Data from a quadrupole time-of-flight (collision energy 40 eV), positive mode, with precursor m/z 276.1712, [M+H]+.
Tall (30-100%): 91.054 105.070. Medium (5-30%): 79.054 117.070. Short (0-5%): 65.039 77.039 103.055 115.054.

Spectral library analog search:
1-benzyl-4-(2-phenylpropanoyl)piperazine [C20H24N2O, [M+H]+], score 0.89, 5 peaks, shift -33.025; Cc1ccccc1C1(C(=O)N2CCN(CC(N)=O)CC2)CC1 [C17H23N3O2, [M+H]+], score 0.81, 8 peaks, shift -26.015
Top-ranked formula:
C15H21N3O2
Determine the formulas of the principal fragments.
117.070 C9H9+, 105.070 C8H9+, 91.054 C7H7+
The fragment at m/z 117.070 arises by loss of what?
C6H13N3O2
Annotated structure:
CCc1nc(CN(C)C(CCO)c2ccccc2)no1
